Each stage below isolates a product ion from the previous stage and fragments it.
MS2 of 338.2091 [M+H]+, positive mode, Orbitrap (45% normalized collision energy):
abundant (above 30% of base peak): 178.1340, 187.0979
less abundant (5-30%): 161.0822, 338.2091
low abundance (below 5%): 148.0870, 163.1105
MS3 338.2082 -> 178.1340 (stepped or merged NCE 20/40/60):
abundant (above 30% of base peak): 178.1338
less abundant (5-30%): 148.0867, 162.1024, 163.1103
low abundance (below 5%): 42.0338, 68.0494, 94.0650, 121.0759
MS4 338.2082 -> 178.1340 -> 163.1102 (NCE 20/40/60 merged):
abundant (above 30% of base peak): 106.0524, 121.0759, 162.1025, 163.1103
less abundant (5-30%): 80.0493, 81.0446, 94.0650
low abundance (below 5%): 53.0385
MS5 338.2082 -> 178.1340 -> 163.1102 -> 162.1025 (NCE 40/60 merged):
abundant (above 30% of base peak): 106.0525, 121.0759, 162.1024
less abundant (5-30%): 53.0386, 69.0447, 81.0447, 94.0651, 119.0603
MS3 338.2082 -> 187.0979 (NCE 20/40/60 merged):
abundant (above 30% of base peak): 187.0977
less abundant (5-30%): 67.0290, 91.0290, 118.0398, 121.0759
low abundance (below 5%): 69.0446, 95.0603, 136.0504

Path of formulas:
C18H24N7+ -(C8H8N4)-> C10H16N3+ -(CH3)-> C9H13N3+ -(H)-> C9H12N3+
C18H24N7+ -(C8H13N3)-> C10H11N4+
Neutral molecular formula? C18H23N7
Best-matching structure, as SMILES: CCc1c(C)nc(C)nc1N1CCN(c2ccn3nccc3n2)CC1
Putative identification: 5-ethyl-2,4-dimethyl-6-(4-{pyrazolo[1,5-a]pyrimidin-5-yl}piperazin-1-yl)pyrimidine
